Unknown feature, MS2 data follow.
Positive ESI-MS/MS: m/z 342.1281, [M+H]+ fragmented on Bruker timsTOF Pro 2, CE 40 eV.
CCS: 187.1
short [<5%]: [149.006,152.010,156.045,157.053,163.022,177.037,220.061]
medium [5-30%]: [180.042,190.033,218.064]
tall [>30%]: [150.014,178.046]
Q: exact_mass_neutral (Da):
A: 341.1198
Q: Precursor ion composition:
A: C18H20N3O2S+
Q: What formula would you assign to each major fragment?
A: 218.064 C12H12NOS+; 190.033 C10H8NOS+
Q: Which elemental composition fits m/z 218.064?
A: C12H12NOS+
Q: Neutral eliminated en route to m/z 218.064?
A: C6H8N2O
Q: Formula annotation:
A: C18H19N3O2S
Q: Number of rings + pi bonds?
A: 11
Q: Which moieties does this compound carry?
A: benzene ring, thiazole, pyrimidine
Q: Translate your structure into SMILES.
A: CCOc1ccc(-c2csc(Cn3c(C)cc(C)nc3=O)n2)cc1
Q: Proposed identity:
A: 1-{[4-(4-ethoxyphenyl)-1,3-thiazol-2-yl]methyl}-4,6-dimethyl-1,2-dihydropyrimidin-2-one
